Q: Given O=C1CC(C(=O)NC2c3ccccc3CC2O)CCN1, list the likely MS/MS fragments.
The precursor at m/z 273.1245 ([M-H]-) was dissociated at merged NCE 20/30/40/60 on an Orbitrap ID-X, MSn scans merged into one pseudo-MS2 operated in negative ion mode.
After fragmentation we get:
intense (> 30 %):
41.9983 [CNO-] 255.1138 [C15H15N2O2-] 273.1246 [C15H17N2O3-]
moderate (5–30 %):
118.0661 [C8H8N-] 126.0560 [C6H8NO2-] 130.0662 [C9H8N-] 141.0668 [C6H9N2O2-] 245.1294 [C14H17N2O2-]
